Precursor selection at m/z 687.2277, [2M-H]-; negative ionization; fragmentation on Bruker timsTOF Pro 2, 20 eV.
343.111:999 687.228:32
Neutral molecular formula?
C18H17FN2O4
